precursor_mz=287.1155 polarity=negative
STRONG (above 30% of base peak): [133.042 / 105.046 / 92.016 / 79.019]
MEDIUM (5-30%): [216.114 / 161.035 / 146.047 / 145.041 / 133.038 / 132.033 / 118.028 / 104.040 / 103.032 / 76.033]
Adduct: [M-H]-
Formula: C14H16N4O3
Fragments: 133.042 C7H5N2O-; 105.046 C6H5N2-; 79.019 C5H3O-
Groups: amide, piperidine, furan, pyrazole
Smiles: NC(=O)C1CCN(C(=O)c2cc(-c3ccco3)[nH]n2)CC1
Instrument: Bruker timsTOF Pro 2
Collision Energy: 60 eV
Ccs: 169.4
